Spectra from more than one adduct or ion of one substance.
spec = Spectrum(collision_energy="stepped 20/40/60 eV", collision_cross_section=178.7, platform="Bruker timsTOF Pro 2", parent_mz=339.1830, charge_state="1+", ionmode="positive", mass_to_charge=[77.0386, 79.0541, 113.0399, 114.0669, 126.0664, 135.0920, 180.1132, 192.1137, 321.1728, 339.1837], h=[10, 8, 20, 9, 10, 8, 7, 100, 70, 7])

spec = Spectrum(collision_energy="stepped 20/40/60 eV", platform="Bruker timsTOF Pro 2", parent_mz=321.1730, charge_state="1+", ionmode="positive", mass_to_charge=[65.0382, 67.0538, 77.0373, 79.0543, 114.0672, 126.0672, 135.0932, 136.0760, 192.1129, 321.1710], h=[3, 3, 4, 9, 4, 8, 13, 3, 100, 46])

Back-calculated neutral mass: 338.1757 from 339.1830 as [M+H]+; 338.1763 from 321.1730 as [M+H-H2O]+.
Question: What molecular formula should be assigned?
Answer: C16H23FN4O3
Question: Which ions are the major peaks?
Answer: from the [M+H-H2O]+ precursor, 192.1129 C10H14N3O+, 136.0760 C8H10NO+, 114.0672 C4H8N3O+, 79.0543 C6H7+, 77.0373 C6H5+
Question: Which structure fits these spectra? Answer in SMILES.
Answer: Cn1nc(C2CC(O)C(CNC(=O)C(F)=C3CCC3)C2)n(C)c1=O
